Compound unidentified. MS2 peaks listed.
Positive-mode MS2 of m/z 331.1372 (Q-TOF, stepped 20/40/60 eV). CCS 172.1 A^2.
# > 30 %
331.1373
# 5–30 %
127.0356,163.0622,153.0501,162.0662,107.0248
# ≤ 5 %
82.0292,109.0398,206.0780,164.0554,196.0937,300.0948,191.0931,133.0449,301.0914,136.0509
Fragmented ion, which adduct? [M+H]+
Neutral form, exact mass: 330.1292
Formula, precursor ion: C17H17F2N4O+
Assign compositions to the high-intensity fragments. 196.0937 C11H12F2N+; 163.0622 C7H7N4O+; 162.0662 C8H8N3O+; 153.0501 C9H7F2+; 127.0356 C7H5F2+
Suggest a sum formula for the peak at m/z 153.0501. C9H7F2+
Determine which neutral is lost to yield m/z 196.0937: C6H5N3O
Elemental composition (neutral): C17H16F2N4O
Rings/DBs: 11
Substructures: aniline nitrogen; benzene ring; piperidine; pyrimidine; aryl fluoride
Canonical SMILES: Cc1noc2ncnc(N3CCCC(c4cc(F)ccc4F)C3)c12
Annotated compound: 3-(2,5-difluorophenyl)-1-{3-methyl-[1,2]oxazolo[5,4-d]pyrimidin-4-yl}piperidine
